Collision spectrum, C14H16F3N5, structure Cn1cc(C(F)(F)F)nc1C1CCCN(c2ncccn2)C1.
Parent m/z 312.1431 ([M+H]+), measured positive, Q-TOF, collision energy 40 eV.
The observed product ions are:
```
Ion at 108.056, int. 0.08
Ion at 122.072, int. 0.13
Ion at 148.088, int. 0.19
Ion at 162.104, int. 0.26
Ion at 163.049, int. 0.09
Ion at 171.075, int. 0.04
Ion at 177.064, int. 0.05
Ion at 183.074, int. 0.07
Ion at 197.089, int. 0.16
Ion at 201.065, int. 0.09
Ion at 202.072, int. 0.14
Ion at 203.080, int. 0.30
Ion at 205.096, int. 0.05
Ion at 217.096, int. 1.00
Ion at 227.130, int. 0.08
Ion at 252.125, int. 0.27
Ion at 272.131, int. 0.37
Ion at 292.138, int. 0.07
Ion at 310.128, int. 0.07
Ion at 312.144, int. 0.13
```
Collision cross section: 159.9
